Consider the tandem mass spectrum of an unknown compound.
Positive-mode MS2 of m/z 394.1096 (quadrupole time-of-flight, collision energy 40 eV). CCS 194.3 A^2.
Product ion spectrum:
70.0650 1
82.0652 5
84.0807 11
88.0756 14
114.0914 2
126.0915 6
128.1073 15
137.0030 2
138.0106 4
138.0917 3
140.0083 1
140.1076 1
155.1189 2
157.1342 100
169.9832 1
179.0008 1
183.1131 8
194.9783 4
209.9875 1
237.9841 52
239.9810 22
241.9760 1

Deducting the [M+H]+ adduct from the precursor gives 394.1096 - 1.0073 = 393.1023 Da.
formula_candidates=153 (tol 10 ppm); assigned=C17H20ClN5O2S; error=-0.8 ppm; rdbe=10
Major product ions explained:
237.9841 C9H5ClN3OS+, loss of C8H16N2O
183.1131 C9H15N2O2+, loss of C8H6ClN3S
157.1342 C8H17N2O+, loss of C9H4ClN3OS
128.1073 C7H14NO+, loss of C10H7ClN4OS
126.0915 C7H12NO+, loss of C10H9ClN4OS
88.0756 C4H10NO+, loss of C13H11ClN4OS
84.0807 C5H10N+, loss of C12H11ClN4O2S; tetrahydropyridinium (piperidine type)
Observed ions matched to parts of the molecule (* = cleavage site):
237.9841 *C(=O)Nc1nnc(-c2cccc(Cl)c2)s1
183.1131 *C(=O)N1CCC2OCCN(C)C2C1
157.1342 *N1CCC2OCCN(C)C2C1
Pretty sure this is CN1CCOC2CCN(C(=O)Nc3nnc(-c4cccc(Cl)c4)s3)CC21 - formula checks out as C17H20ClN5O2S.
